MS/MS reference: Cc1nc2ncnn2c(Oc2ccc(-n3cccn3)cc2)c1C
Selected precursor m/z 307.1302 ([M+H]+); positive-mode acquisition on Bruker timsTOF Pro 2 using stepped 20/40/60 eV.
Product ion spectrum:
307.131, 100 = C16H15N6O+ | 251.105, 14 = C13H11N6+ | 116.050, 9 | 170.071, 7 | 109.051, 6 | 143.060, 6 = C9H7N2+ | 165.078, 6 = C7H9N4O+ | 142.052, 6 = C9H6N2+ | 89.039, 5 | 117.049, 4 | 210.078, 4 | 211.075, 3 | 183.068, 3 | 144.068, 3 = C9H8N2+ | 163.062, 3 = C7H7N4O+ | 185.083, 3 | 156.056, 2 | 227.105, 2
Collision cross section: 174.2
